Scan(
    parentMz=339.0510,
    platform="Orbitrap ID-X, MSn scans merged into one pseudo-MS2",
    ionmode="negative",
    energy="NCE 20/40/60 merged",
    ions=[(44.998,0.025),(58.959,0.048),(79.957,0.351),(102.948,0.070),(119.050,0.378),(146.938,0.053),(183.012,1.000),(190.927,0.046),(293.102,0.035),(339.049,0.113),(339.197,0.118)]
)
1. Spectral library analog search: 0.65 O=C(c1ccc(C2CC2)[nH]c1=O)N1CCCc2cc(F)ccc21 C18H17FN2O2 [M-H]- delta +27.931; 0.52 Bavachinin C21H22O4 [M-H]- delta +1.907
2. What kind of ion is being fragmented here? [M-H]-
3. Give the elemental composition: C18H12O7
4. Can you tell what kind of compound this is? Benzopyrans / 1-benzopyrans
5. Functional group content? phenol; alcohol; methoxy; benzene ring
6. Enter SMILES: COc1c2c(cc3oc4cccc(O)c4c(=O)c13)OC1OC=CC21O
7. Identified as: Austocystin I
